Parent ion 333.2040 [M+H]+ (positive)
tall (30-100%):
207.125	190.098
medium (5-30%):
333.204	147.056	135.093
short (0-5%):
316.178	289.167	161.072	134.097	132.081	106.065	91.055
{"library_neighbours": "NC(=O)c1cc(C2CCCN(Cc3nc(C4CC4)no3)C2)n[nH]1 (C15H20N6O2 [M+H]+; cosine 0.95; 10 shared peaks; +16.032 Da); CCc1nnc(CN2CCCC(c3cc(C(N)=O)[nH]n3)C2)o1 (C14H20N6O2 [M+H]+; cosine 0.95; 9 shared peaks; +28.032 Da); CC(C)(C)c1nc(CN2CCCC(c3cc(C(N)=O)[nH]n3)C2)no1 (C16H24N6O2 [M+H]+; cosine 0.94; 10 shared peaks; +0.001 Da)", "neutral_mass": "332.1961", "candidate_formulas": "C11H27F3N6S (-0.8 ppm), C16H24N6O2 (+2.0 ppm), C15H28F4O3 (-2.2 ppm), C17H29FO5 (-9.6 ppm); 27 CHNOPSFCl formulas within 10 ppm", "formula": "C16H24N6O2", "fragments": "207.125 C10H15N4O+; 190.098 C10H12N3O+; 147.056 C8H7N2O+; 135.093 C8H11N2+", "smiles": "c1(C(C)(C)C)noc(CN2CCCC(c3cc(C(N)=O)[nH]n3)C2)n1", "instrument": "Bruker timsTOF Pro 2", "collision_energy": "20/40/60 eV combined", "ccs": "185.4"}
